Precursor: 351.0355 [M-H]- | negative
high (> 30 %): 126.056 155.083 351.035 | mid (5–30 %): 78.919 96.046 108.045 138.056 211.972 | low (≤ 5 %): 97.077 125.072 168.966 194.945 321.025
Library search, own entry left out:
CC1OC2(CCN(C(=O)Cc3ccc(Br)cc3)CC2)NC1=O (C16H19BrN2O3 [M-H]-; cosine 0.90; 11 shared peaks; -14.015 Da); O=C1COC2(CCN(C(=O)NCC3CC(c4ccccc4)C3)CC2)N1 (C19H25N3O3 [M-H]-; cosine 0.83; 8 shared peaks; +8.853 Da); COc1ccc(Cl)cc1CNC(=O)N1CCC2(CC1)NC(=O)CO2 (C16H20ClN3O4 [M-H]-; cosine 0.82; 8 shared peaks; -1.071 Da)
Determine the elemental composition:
C15H17BrN2O3
Compound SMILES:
O=C1COC2(CCN(C(=O)Cc3ccccc3Br)CC2)N1
MS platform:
Bruker timsTOF Pro 2
CE:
20/40/60 eV combined
Collision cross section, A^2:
180.4
